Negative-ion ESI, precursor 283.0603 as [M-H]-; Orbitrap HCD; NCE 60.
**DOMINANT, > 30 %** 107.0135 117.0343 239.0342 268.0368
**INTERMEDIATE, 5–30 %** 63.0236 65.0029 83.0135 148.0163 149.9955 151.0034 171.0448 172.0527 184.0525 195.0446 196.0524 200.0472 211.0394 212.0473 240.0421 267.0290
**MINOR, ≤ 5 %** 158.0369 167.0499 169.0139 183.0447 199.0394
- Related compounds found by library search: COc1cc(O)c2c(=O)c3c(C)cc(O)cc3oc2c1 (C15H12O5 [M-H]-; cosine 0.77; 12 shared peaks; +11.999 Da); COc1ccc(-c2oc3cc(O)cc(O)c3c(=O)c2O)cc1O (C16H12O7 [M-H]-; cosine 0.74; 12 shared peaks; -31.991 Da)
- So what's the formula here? C16H12O5
- Peak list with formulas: 268.0368 C15H8O5-; 240.0421 C14H8O4-; 239.0342 C14H7O4-; 151.0034 C7H3O4-; 117.0343 C8H5O-
- Which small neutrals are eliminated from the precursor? CH3 (a methyl radical) to 268.0368
- Motif-indicating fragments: 151.0034 = flavonoid A-ring RDA ion (1,3A-)
- Identify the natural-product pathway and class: Shikimates and Phenylpropanoids; Flavonoids
- Translate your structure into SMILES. COc1cc(O)c2c(=O)cc(-c3ccc(O)cc3)oc2c1
- What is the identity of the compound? Genkwanin
- What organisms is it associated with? Salvia rosmarinus, Daphne genkwa, Salvia yosgadensis, among others
